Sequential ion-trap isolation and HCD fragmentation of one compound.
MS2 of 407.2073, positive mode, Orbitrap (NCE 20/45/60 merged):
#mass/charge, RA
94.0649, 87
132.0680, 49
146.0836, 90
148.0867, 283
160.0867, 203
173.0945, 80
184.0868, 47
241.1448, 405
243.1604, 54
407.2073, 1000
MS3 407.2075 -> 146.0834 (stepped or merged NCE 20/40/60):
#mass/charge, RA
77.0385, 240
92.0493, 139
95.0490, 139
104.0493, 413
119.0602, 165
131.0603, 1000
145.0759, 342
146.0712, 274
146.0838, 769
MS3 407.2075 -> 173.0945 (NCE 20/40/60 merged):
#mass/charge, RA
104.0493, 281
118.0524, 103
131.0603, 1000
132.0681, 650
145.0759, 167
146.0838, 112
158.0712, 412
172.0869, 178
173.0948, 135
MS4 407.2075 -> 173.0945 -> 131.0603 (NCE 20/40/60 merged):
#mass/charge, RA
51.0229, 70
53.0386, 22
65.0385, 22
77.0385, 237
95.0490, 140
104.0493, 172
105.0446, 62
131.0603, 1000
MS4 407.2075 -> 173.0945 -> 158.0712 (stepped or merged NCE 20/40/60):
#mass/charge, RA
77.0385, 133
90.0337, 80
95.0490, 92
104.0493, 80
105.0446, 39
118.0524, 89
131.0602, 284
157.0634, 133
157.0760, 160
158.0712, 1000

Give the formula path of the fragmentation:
C23H27N4O3+ -(C13H16NO3)-> C10H11N3+ -(C2H4N)-> C8H7N2+
C23H27N4O3+ -(C13H16NO3)-> C10H11N3+ -(CH3)-> C9H8N3+
Adduct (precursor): [M+H]+
Elemental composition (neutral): C23H26N4O3
What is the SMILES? COc1ccccc1OCC(=O)N1CC2CN(c3nc4ccccc4n3C)CC2C1
